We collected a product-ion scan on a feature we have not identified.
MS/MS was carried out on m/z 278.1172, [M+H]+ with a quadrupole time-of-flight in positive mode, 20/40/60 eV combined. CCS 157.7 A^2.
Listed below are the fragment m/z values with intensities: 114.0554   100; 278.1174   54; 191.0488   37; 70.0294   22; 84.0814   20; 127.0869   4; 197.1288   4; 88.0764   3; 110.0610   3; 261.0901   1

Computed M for [M+H]+: 278.1172 - 1.0073 = 277.1099
Taking C10H19N3O4S from the 26 candidates at 10 ppm (+1.1 ppm error, RDBE 3).
What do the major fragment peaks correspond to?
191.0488 C6H11N2O3S+, loss of morpholine (C4H9NO)
127.0869 C6H11N2O+, loss of C4H9NO3S
114.0554 C5H8NO2+, loss of C5H12N2O2S
84.0814 C5H10N+, loss of C5H10N2O4S; tetrahydropyridinium (piperidine type)
70.0294 C3H4NO+, loss of C7H16N2O3S
Give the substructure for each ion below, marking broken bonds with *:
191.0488 *C(=O)N1CCCC(S(N)(=O)=O)C1
114.0554 *C(=O)N1CCOCC1
84.0814 *C1CCCN(*)C1
Assigned: 1-(morpholine-4-carbonyl)piperidine-3-sulfonamide / C10H19N3O4S / NS(=O)(=O)C1CCCN(C(=O)N2CCOCC2)C1
